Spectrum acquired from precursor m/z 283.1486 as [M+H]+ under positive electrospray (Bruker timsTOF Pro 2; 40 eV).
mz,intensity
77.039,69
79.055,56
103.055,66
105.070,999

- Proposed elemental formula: C14H22N2O2S
- Detected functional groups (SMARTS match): tertiary amine; sulfonamide; benzene ring
- Tentative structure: Cc1ccccc1CN1CCCN(S(C)(=O)=O)CC1
